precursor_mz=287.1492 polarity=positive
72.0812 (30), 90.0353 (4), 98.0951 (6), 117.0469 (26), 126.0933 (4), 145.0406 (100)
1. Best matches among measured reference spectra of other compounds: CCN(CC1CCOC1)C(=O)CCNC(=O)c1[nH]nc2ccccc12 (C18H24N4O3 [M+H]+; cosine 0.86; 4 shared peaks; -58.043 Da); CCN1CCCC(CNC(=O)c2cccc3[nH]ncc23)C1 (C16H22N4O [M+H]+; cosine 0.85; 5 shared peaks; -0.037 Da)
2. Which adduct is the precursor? [M+H]+
3. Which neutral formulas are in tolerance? C12H24F2O3S (+1.8 ppm), C15H18N4O2 (-3.7 ppm), C15H23FO2S (+5.7 ppm), C12H19FN4O3 (-7.7 ppm), C10H24ClFN4S (+8.7 ppm); 24 CHNOPSFCl formulas within 10 ppm
4. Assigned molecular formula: C15H18N4O2
5. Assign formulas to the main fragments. 145.0406 C8H5N2O+, 126.0933 C7H12NO+, 117.0469 C7H5N2+, 90.0353 C6H4N+, 72.0812 C4H10N+
6. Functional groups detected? amide; benzene ring; pyrrolidine; pyrazole
7. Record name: N-[1-oxo-1-(pyrrolidin-1-yl)propan-2-yl]-1H-indazole-6-carboxamide
8. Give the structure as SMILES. CC(NC(=O)c1ccc2cn[nH]c2c1)C(=O)N1CCCC1
9. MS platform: Bruker timsTOF Pro 2
10. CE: 40 eV
11. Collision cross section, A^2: 168.8
